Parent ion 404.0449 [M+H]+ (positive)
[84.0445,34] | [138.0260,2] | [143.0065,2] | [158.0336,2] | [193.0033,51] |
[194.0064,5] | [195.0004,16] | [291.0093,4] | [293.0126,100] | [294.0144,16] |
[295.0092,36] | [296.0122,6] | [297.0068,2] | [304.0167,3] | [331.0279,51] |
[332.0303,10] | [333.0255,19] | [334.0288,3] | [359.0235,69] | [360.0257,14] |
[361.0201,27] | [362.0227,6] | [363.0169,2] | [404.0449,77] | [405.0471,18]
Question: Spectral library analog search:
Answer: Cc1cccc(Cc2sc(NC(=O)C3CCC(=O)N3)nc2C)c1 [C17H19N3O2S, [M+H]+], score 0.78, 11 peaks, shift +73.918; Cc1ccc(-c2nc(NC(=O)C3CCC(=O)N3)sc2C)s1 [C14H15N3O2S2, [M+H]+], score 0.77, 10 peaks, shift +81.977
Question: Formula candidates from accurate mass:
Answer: C16H13ClF3N3O2S (+1.8 ppm), C14H16Cl2N5O3P (+2.1 ppm), C11H10FN7O7S (+7.4 ppm), C14H6F5N5O4 (+9.0 ppm); 225 CHNOPSFCl formulas within 10 ppm
Question: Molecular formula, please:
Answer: C16H13ClF3N3O2S
Question: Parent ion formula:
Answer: C16H14ClF3N3O2S+
Question: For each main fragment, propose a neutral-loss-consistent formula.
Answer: 359.0235 C15H11ClF3N2OS+; 331.0279 C14H11ClF3N2S+; 293.0126 C11H9ClF3N2S+; 193.0033 C8H5ClF3+; 84.0445 C4H6NO+
Question: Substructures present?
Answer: amide; lactam; benzene ring; thiazole; trifluoromethyl; aryl chloride
Question: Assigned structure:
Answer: C1CC(C(=O)Nc2ncc(Cc3cc(C(F)(F)F)ccc3Cl)s2)NC1=O
Question: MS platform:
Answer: Bruker timsTOF Pro 2
Question: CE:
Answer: stepped 20/40/60 eV
Question: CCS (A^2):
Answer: 194.3
